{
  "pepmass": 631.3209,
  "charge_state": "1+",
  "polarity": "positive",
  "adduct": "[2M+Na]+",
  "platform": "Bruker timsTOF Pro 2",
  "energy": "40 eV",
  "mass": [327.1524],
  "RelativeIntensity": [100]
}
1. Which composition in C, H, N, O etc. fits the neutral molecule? C14H20N6O2
2. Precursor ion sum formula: C28H40N12NaO4+
